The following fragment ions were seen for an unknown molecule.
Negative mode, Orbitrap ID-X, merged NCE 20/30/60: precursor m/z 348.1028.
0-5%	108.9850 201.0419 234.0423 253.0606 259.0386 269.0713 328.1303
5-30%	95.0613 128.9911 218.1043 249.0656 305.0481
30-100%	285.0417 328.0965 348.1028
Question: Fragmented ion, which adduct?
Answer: [M-H]-
Question: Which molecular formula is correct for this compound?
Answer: C16H17ClFN5O
Question: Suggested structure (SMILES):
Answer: CC(C)C(Nc1nc2c(cnn2C)c(=O)[nH]1)c1ccc(Cl)cc1F
